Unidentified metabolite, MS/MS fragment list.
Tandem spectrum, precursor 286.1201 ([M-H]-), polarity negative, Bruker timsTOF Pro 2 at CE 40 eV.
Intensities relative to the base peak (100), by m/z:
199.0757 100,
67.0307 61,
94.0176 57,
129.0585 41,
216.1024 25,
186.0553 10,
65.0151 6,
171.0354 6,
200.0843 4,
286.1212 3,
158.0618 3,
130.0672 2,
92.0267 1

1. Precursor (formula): C15H16N3O3-
2. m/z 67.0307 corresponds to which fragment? C3H3N2-
3. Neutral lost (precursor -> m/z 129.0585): C6H9N2O3
4. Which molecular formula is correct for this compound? C15H17N3O3
5. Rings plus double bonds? 9
6. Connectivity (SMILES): COC(=O)C(C)Cc1ccc(NC(=O)c2cc[nH]n2)cc1
